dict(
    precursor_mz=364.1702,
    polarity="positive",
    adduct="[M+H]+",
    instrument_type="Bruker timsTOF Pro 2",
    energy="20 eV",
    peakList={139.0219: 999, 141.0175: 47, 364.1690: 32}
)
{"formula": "C18H25N3O3S", "precursor_ion": "C18H26N3O3S+", "smiles": "C(C)(C)c1noc(C(NC(=O)c2cc(C)sc2C)C2CCOCC2)n1"}
